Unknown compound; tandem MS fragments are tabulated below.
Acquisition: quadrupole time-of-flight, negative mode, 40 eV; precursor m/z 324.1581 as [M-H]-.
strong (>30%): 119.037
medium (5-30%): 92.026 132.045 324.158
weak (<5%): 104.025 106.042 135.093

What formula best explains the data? C16H19N7O. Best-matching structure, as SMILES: N1(C)C(=O)CC(CNc2cnc(C#N)cn2)C1c1cnn(C)c1C.
